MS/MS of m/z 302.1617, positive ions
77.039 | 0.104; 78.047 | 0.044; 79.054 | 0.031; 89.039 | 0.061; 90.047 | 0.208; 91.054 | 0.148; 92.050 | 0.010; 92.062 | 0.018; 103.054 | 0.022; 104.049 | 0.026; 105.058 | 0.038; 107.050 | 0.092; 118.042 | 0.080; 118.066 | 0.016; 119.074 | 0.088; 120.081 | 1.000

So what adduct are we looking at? [M+H]+
Best-fit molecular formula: C15H19N5O2
Are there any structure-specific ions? 91.054 = benzyl/tropylium; 77.039 = phenyl
Compound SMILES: CCCc1nc(C(N)=O)nn1Cc1ccc(C(=O)NC)cc1
Instrument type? Bruker timsTOF Pro 2
Energy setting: 60 eV
CCS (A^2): 178.6
